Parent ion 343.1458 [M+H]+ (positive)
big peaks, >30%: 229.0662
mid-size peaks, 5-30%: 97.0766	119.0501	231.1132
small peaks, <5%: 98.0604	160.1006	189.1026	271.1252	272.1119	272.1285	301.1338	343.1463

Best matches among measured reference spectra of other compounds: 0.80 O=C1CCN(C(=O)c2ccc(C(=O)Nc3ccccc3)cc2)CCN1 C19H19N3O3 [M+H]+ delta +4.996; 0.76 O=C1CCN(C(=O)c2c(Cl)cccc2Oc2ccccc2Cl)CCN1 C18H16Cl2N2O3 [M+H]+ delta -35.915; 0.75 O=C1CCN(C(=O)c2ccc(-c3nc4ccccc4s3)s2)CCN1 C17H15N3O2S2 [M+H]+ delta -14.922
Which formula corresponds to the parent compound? C19H19FN2O3
Product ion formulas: 301.1338 C17H18FN2O2+; 231.1132 C13H15N2O2+; 229.0662 C14H10FO2+; 97.0766 C5H9N2+
Functional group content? amide; lactam; benzene ring; aryl fluoride
Annotation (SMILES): O=C1CCN(C(=O)c2cccc(COc3cccc(F)c3)c2)CCN1
Name: 1-{3-[(3-fluorophenoxy)methyl]benzoyl}-1,4-diazepan-5-one
Which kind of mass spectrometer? Bruker timsTOF Pro 2
Collision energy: 20 eV
Collision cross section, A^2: 174.0
